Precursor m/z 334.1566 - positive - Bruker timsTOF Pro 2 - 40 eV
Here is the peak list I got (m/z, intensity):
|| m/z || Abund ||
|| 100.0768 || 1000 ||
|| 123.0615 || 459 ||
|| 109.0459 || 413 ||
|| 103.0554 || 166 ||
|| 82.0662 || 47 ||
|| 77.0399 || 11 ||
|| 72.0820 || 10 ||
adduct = [M+H]+
neutral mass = 333.1489
precursor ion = C17H21FN3O3+
fragments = 123.0615 C8H8F+, 109.0459 C7H6F+, 100.0768 C5H10NO+, 82.0662 C5H8N+
diagnostic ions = 109.0459 = fluorobenzyl; 100.0768 = methylene-morpholinium
formula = C17H20FN3O3
rdbe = 9
groups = amide; benzene ring; morpholine; aryl fluoride
smiles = c1(C2C(C)OCCN2C(=O)CCc2ccc(F)cc2)nc(C)no1
